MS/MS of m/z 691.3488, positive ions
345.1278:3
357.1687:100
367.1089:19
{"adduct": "[2M+Na]+", "formula": "C20H22N4O", "fragments": "357.1687 C20H22N4NaO+", "rdbe": "12", "instrument": "Bruker timsTOF Pro 2", "collision_energy": "20 eV", "ccs": "254.1"}
